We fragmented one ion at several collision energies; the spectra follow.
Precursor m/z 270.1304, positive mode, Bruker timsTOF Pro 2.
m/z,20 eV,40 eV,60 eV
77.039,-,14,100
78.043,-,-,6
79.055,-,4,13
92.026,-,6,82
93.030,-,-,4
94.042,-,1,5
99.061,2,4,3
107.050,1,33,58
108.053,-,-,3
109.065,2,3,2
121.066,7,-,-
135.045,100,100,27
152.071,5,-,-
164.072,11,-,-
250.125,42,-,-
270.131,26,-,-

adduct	[M+H]+
fragments	250.125 C14H17FNO2+, 164.072 C9H10NO2+, 135.045 C8H7O2+, 92.026 C6H4O+, 79.055 C6H7+
formula	C14H17F2NO2
smiles	COc1cccc(C(=O)NCC2CCCC2(F)F)c1
name	N-[(2,2-difluorocyclopentyl)methyl]-3-methoxybenzamide
